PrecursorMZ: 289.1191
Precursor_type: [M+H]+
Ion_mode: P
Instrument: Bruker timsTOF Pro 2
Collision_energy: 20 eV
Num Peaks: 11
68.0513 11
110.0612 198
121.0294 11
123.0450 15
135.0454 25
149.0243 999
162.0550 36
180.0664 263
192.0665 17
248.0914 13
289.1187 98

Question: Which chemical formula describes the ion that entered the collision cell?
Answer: C15H17N2O4+
Question: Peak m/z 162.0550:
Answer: C9H8NO2+
Question: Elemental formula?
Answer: C15H16N2O4
Question: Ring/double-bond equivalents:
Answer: 9
Question: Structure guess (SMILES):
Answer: Cc1noc(C)c1CN(C)C(=O)c1ccc2c(c1)OCO2
